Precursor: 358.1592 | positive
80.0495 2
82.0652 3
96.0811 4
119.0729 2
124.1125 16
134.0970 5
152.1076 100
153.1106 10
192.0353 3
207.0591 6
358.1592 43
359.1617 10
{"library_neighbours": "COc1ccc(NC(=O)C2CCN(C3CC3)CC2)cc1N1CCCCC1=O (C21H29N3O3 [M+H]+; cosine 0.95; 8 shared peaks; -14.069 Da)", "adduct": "[M+H]+", "candidate_formulas": "C14H18F3N7O (-1.6 ppm), C19H23N3O2S (+2.3 ppm), C18H25ClFNO3 (+3.4 ppm), C16H27ClF3NS (+4.0 ppm), C12H23F3N5O2P (-6.2 ppm); 66 CHNOPSFCl formulas within 10 ppm", "formula": "C19H23N3O2S", "fragments": "207.0591 C10H11N2OS+; 152.1076 C9H14NO+; 124.1125 C8H14N+", "name": "1-cyclopropyl-N-[4-(2-methoxyphenyl)-1,3-thiazol-2-yl]piperidine-4-carboxamide", "smiles": "COc1ccccc1-c1csc(NC(=O)C2CCN(C3CC3)CC2)n1", "instrument": "Bruker timsTOF Pro 2", "collision_energy": "20/40/60 eV combined", "ccs": "189.2"}
